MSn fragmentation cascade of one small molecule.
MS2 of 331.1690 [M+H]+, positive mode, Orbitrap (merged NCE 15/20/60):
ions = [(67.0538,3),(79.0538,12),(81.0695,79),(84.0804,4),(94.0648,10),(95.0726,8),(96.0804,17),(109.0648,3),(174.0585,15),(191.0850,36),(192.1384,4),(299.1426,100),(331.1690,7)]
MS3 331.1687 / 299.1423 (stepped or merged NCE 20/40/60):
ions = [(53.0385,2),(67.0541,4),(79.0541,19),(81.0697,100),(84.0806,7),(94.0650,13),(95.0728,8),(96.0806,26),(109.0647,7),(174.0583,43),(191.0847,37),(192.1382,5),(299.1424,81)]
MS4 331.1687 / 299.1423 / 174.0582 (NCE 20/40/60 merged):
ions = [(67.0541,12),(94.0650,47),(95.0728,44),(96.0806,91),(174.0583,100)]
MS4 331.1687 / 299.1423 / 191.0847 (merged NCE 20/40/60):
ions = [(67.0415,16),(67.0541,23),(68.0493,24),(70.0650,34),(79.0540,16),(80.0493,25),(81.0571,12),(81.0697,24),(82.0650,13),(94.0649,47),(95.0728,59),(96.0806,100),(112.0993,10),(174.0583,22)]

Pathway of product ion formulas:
C15H27N2O4S+, minus CH4O gives C14H23N2O3S+, minus C7H11NO gives C7H12NO2S+
C15H27N2O4S+, minus CH4O gives C14H23N2O3S+, minus C7H8O gives C7H15N2O2S+
Chemical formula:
C15H26N2O4S
Predicted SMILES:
COC1(CNC(=O)C2CC=CCC2)CCN(S(C)(=O)=O)CC1
